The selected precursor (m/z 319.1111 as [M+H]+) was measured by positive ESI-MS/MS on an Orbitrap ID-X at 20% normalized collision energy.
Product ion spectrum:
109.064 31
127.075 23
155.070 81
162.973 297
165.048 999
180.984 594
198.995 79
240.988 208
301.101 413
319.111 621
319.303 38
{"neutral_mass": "318.1038", "precursor_ion": "C16H19N2O3S+", "fragments": "301.101 C16H17N2O2S+; 165.048 C8H9N2S+; 155.070 C8H11O3+", "neutral_losses": "H2O (water) to 301.101", "formula": "C16H18N2O3S", "rdbe": "9", "groups": "carboxylic acid, amide, benzene ring, thiazole", "smiles": "Cc1cccc2sc(NC(=O)C3CCCCC3C(=O)O)nc12"}
